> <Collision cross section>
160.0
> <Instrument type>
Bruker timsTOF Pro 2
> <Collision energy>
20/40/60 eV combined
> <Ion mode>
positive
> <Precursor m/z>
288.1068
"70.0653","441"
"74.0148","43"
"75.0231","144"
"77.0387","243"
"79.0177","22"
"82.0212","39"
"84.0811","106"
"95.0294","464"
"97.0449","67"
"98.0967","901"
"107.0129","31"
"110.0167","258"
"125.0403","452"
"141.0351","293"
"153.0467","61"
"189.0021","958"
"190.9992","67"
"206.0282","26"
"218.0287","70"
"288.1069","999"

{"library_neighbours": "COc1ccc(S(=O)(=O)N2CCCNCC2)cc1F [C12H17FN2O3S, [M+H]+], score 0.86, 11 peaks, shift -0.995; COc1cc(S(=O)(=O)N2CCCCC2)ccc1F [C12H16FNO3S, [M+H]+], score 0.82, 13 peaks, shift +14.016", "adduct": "[M+H]+", "neutral_mass": "287.0991", "formula": "C13H18FNO3S", "smiles": "COc1cc(S(=O)(=O)N2CCCCCC2)ccc1F"}
